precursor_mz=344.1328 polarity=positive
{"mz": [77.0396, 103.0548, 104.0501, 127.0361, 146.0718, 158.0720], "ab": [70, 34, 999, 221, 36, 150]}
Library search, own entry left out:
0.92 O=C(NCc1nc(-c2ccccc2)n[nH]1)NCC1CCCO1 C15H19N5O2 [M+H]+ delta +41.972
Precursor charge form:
[M+H]+
Best-fit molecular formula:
C17H15F2N5O
Product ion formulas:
146.0718 C8H8N3+, 127.0361 C7H5F2+
Q: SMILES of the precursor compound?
O=C(NCc1nc(-c2ccccc2)n[nH]1)NCc1cc(F)ccc1F
Substance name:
1-[(2,5-difluorophenyl)methyl]-3-[(3-phenyl-1H-1,2,4-triazol-5-yl)methyl]urea
Instrument:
Bruker timsTOF Pro 2
Energy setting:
60 eV
Collision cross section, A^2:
178.7
